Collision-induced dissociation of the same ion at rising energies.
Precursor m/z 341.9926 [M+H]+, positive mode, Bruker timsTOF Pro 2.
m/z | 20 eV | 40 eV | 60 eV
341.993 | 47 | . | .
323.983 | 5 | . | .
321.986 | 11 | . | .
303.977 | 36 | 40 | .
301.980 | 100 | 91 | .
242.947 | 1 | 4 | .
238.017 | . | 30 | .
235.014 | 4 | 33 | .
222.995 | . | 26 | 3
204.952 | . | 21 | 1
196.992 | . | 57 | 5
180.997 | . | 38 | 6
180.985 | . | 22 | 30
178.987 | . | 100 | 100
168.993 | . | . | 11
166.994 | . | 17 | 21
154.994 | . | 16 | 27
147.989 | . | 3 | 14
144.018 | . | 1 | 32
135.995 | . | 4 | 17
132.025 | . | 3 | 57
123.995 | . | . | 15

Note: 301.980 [C10H6ClFN3O3S+] is the top peak at low CE, replaced by 178.987 [C7H3ClF3+] once the energy is high.
For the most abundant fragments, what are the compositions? 321.986 C10H7ClF2N3O3S+; 301.980 C10H6ClFN3O3S+; 204.952 C7H3ClFO2S+; 178.987 C7H3ClF3+. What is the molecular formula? C10H7ClF3N3O3S. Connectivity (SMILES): Cc1nc(NS(=O)(=O)c2ccc(Cl)cc2C(F)(F)F)no1. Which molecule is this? 4-chloro-N-(5-methyl-1,2,4-oxadiazol-3-yl)-2-(trifluoromethyl)benzene-1-sulfonamide.
